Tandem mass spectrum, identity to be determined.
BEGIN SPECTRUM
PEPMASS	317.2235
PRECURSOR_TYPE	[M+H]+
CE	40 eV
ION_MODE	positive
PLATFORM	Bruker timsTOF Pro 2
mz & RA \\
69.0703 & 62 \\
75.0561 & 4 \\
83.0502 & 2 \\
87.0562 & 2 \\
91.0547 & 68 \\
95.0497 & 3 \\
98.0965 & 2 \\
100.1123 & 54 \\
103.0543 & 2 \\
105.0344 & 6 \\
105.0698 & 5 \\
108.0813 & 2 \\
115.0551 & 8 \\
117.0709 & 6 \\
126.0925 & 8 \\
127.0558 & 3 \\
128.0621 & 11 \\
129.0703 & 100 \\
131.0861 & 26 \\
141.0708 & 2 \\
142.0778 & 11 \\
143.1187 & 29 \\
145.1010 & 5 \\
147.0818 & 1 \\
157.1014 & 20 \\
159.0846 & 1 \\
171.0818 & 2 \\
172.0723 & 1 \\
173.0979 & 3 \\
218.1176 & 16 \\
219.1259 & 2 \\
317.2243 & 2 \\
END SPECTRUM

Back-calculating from [M+H]+, 317.2235 - 1.0073 yields a neutral mass of 316.2162 Da.
Accurate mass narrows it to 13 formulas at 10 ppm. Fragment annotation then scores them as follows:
C12H28N8S +1.5 ppm, 54%
C19H28N2O2 +3.6 ppm, 100%
C14H26F2N6 -7.8 ppm, 57%
C12H25FN8O +8.5 ppm, 62%
C24H28 -9.1 ppm, 71%
With C19H28N2O2, the peak at m/z 100.1123 becomes C6H14N+; with C24H28 it stays unassigned.
The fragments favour C19H28N2O2 (+3.6 ppm; RDBE 7).
So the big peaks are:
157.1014 C12H13+, loss of C7H16N2O2
143.1187 C7H15N2O+, loss of C12H14O
131.0861 C10H11+, loss of C9H18N2O2
129.0703 C10H9+, loss of C9H20N2O2
100.1123 C6H14N+, loss of C13H15NO2
91.0547 C7H7+, loss of C12H22N2O2
69.0703 C5H9+, loss of C14H20N2O2
Putative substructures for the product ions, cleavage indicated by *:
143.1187 *NC(=O)N(C)CC1CCC1
100.1123 *N(C)CC1CCC1
69.0703 *CC1CCC1
The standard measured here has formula C19H28N2O2 and structure CN(CC1CCC1)C(=O)NCC1(c2ccccc2)CCOCC1.
